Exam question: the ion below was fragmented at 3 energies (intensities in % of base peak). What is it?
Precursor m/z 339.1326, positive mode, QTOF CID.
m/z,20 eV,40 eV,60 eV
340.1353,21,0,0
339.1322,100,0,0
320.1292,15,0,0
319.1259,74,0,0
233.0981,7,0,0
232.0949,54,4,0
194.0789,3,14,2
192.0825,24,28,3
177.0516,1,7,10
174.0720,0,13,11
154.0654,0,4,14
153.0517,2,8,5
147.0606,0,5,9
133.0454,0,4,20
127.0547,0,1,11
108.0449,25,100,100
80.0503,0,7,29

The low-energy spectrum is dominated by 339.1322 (C17H18F3N2O2+), the high-energy spectrum by 108.0449 (C6H6NO+).
Question: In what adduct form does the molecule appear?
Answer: [M+H]+
Question: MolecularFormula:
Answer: C17H17F3N2O2
Question: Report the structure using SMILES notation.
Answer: Cc1cc[nH]c1C(=O)N1CC(O)CC1c1ccccc1C(F)(F)F
